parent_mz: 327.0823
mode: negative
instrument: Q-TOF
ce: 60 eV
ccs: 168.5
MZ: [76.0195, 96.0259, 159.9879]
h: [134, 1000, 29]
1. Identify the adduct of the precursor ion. [M-H]-
2. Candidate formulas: C14H17FN2O4S (+0.8 ppm), C10H16N8OS2 (+2.2 ppm), C12H19F2O6P (+2.6 ppm), C11H16ClF3N4O2 (-5.5 ppm), C14H20N2O3S2 (-6.0 ppm); 76 CHNOPSFCl formulas within 10 ppm
3. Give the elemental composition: C14H17FN2O4S
4. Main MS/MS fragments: 96.0259 C5H3FN-, 76.0195 C5H2N-
5. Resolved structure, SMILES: O=C(O)C1CC2CCCCC2N1S(=O)(=O)c1cncc(F)c1
